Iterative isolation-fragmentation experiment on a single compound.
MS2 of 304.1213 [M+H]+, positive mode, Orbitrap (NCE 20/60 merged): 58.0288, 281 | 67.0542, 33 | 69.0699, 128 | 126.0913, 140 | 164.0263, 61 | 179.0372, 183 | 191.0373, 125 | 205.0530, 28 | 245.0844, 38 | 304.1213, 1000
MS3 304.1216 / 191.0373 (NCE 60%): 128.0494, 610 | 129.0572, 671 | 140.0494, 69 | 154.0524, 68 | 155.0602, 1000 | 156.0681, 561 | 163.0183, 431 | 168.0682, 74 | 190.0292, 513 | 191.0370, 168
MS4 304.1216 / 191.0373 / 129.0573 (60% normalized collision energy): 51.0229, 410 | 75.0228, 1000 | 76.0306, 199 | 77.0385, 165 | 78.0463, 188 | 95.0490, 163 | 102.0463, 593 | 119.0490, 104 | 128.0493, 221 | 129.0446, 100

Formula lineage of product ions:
C16H19ClN3O+, minus C6H11NO gives C10H8ClN2+, minus CHClN gives C9H7N+
formula	C16H18ClN3O
smiles	CNC(=O)C1CCN(c2ccnc3c(Cl)cccc23)CC1
